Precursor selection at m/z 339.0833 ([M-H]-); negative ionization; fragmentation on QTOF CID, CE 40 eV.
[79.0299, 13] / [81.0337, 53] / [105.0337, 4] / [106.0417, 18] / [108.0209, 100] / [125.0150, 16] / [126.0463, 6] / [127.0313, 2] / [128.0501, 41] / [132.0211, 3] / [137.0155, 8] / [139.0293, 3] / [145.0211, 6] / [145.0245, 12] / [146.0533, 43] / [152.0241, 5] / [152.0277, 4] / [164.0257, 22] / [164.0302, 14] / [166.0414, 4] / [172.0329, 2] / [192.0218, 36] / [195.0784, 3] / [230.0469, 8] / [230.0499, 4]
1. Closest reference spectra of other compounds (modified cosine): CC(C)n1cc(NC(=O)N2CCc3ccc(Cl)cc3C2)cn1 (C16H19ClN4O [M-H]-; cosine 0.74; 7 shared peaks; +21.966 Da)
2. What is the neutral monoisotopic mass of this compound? 340.0902
3. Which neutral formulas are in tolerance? C15H15ClF2N4O (+1.0 ppm), C9H17ClN6O6 (+2.3 ppm), C10H17F5N2O3S (+7.6 ppm); 97 CHNOPSFCl formulas within 10 ppm
4. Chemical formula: C15H15ClF2N4O
5. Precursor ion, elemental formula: C15H14ClF2N4O-
6. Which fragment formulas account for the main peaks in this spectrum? 146.0533 C5H6F2N3-; 128.0501 C9H6N-; 108.0209 C4H2N3O-
7. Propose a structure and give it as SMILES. O=C(Nc1cnn(CC(F)F)c1)N1CCc2cc(Cl)ccc2C1
